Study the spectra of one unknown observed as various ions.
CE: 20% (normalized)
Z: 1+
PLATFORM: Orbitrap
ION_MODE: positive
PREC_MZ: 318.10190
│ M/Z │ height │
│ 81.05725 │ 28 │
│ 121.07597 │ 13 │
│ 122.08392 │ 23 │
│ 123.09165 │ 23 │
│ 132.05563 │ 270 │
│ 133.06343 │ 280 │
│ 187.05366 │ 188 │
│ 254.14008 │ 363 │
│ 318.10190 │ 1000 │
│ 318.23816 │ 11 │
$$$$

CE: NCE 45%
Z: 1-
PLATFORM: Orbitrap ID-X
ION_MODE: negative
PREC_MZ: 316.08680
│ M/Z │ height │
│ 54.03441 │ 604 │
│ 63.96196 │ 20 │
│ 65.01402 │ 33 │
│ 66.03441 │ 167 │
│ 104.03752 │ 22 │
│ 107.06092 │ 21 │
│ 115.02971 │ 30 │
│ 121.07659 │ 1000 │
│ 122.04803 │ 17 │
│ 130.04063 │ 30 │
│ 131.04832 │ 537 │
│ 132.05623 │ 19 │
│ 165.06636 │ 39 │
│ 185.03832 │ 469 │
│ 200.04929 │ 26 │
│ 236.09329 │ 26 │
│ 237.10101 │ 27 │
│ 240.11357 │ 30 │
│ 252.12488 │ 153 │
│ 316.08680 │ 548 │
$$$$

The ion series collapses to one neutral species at 317.0946 from 318.10190 as [M+H]+, 317.0941 from 316.08680 as [M-H]-.
- Predicted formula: C14H15N5O2S
- Product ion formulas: from the [M-H]- precursor, 185.03832 C7H9N2O2S-, 131.04832 C7H5N3-, 130.04063 C7H4N3-, 121.07659 C7H9N2-, 66.03441 C4H4N-
- Assigned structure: Cn1nc(C2CC2)cc1S(=O)(=O)Nc1cccc2[nH]ncc12
